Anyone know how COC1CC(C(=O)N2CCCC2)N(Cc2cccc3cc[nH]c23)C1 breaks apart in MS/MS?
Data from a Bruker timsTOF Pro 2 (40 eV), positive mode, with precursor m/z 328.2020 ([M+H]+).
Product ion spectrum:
mz,intensity,formula
130.0658,100,C9H8N+
100.0765,18,C5H10NO+
199.1446,10,C10H19N2O2+
Collision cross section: 177.2
